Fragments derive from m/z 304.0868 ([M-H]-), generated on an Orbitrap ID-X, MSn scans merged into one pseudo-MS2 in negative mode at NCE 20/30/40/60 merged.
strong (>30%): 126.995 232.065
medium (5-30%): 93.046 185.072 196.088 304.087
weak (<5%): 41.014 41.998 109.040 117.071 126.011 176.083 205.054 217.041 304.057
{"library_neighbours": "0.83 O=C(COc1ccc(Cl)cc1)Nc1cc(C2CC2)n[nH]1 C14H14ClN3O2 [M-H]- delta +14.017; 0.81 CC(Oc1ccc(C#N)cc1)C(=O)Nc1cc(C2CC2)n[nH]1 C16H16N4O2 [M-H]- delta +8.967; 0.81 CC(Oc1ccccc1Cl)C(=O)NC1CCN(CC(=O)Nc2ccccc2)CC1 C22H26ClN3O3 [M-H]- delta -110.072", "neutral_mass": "305.0931", "formula": "C15H16ClN3O2", "precursor_ion": "C15H15ClN3O2-", "groups": "amide, benzene ring, pyrimidine, aryl chloride", "smiles": "Cc1cc(CNC(=O)C(C)Oc2cccc(Cl)c2)ncn1"}
